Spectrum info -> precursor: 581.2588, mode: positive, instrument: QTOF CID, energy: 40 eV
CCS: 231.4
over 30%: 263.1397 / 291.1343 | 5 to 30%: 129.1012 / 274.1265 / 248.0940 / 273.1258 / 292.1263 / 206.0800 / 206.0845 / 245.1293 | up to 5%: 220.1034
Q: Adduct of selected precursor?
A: [2M+H]+
Q: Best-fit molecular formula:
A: C15H18N2O4
Q: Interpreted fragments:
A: 291.1343 C15H19N2O4+, 263.1397 C14H19N2O3+, 248.0940 C13H14NO4+, 206.0800 C11H12NO3+, 129.1012 C6H13N2O+
Q: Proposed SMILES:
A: CC1(C)C(=O)NCCN1C(=O)Cc1cccc(C(=O)O)c1
